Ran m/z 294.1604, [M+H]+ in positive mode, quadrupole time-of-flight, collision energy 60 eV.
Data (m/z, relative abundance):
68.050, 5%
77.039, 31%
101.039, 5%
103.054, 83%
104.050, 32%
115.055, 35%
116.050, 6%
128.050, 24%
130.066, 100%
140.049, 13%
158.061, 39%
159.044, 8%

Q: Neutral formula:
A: C18H19N3O
Q: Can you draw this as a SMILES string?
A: c1ncnc(-c2ccccc2)c1C(=O)N1CCC(C2CC2)C1
